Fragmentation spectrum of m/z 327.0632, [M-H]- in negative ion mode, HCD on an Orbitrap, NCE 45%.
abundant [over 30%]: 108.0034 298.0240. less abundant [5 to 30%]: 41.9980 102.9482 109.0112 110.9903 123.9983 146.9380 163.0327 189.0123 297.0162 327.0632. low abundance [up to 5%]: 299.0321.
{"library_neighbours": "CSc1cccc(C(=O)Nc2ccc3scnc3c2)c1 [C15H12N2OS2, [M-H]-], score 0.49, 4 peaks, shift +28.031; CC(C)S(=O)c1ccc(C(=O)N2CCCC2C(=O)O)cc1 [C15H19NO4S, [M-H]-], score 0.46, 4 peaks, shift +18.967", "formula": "C17H16N2OS2", "precursor_ion": "C17H15N2OS2-", "diagnostic_ions": "41.9980 = cyanate", "rdbe": "11", "groups": "amide; thioether; benzene ring; thiazole", "smiles": "CCSc1cccc(C(=O)Nc2ccc3nc(C)sc3c2)c1"}
